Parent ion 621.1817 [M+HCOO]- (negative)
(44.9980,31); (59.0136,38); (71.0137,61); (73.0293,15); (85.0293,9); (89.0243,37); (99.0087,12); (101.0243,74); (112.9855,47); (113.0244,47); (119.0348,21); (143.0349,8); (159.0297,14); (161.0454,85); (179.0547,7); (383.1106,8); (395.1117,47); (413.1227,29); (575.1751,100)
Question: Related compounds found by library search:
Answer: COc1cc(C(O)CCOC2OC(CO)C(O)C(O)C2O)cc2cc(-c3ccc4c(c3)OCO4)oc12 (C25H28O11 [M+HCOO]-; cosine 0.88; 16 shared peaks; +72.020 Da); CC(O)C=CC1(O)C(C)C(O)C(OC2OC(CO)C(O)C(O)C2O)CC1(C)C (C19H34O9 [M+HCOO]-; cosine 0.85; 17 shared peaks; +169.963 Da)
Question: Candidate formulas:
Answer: C33H26ClFN6O (-1.0 ppm), C21H34F6O9S (+1.3 ppm), C28H32O13 (-1.4 ppm), C21H29F5N4O9 (-3.4 ppm), C21H32ClF3N4O9 (+4.3 ppm); 362 CHNOPSFCl formulas within 5 ppm
Question: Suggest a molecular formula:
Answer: C28H32O13
Question: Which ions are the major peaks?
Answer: 575.1751 C28H31O13-, 395.1117 C22H19O7-, 161.0454 C6H9O5-, 113.0244 C5H5O3-, 101.0243 C4H5O3-, 89.0243 C3H5O3-, 71.0137 C3H3O2-, 59.0136 C2H3O2-
Question: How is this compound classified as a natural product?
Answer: Shikimates and Phenylpropanoids > Lignans > Arylnaphthalene and aryltetralin lignans
Question: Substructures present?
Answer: lactone, alcohol, methoxy, glycoside, benzene ring
Question: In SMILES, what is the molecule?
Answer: COc1cc(C2c3cc4c(cc3C(OC3OC(CO)C(O)C(O)C3O)C3COC(=O)C23)OCO4)cc(OC)c1OC
Question: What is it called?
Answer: Podophyllotoxin 4-O-glucoside
Question: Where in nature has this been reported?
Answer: Sinopodophyllum hexandrum, Linum flavum and others
Question: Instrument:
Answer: Orbitrap ID-X
Question: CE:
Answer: NCE 20%
